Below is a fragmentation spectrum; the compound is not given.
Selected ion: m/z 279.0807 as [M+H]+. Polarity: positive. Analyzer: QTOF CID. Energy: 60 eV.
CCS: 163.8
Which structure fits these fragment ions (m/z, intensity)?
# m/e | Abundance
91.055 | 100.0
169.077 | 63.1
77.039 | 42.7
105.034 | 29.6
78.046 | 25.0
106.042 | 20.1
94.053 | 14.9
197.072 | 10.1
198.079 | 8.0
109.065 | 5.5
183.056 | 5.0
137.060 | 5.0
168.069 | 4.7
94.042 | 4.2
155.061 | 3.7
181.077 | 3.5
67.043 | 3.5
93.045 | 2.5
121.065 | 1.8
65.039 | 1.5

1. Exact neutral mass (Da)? 278.0725
2. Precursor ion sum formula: C13H15N2O3S+
3. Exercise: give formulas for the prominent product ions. 105.034 C7H5O+, 91.055 C7H7+, 77.039 C6H5+
4. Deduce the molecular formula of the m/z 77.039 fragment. C6H5+
5. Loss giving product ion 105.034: C6H10N2O2S
6. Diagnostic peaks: 77.039 = phenyl
7. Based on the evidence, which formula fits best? C13H14N2O3S
8. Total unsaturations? 8
9. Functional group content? methoxy; aniline nitrogen; sulfonamide; benzene ring; pyridine
10. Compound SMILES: COc1ccc(S(=O)(=O)Nc2ccccn2)cc1C
11. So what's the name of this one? 4-methoxy-3-methyl-N-(pyridin-2-yl)benzene-1-sulfonamide
